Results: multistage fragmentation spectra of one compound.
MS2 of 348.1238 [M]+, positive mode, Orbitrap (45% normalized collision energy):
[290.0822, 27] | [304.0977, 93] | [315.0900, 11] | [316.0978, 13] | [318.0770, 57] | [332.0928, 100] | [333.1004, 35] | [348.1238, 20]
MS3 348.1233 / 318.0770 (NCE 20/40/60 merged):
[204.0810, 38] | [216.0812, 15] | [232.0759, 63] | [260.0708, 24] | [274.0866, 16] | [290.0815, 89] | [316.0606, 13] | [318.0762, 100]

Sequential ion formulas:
C21H18NO4+, minus C2H6 gives C19H12NO4+
Formula	C21H18NO4+
Np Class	Alkaloids > Tyrosine alkaloids
Smiles	COc1ccc2c(c[n+](C)c3c4cc5c(cc4ccc23)OCO5)c1OC
Name	chelerythrine
Reported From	Sanguinaria canadensis, Eschscholzia californica, Chelidonium majus, Zanthoxylum nitidum and 39 more
